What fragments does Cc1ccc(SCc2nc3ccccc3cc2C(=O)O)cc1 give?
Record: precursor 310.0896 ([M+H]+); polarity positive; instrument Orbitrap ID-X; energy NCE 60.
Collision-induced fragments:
130.0650 7
143.0728 100
158.0600 14
175.0630 2
187.0628 3
188.0167 3
231.1048 2
259.1001 3
